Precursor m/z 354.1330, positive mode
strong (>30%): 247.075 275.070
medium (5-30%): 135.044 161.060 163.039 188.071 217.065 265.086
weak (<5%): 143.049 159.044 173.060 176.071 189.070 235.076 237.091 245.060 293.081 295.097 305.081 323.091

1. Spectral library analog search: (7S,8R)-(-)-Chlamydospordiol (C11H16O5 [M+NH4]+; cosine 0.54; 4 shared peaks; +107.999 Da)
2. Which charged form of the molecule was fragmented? [M+H]+
3. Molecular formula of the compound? C20H19NO5
4. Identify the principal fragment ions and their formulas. 275.070 C18H11O3+, 265.086 C17H13O3+, 247.075 C17H11O2+, 217.065 C16H9O+, 188.071 C11H10NO2+, 163.039 C9H7O3+, 161.060 C10H9O2+, 135.044 C8H7O2+
5. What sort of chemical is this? Hexahydrobenzophenanthridine alkaloids
6. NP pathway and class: Alkaloids > Tyrosine alkaloids > Isoquinoline alkaloids
7. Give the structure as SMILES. O1COc2ccc3c(c21)CN(C)C1c2cc4c(cc2CC(O)C31)OCO4
8. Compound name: Chelidonine
9. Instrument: Orbitrap ID-X
10. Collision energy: NCE 45%
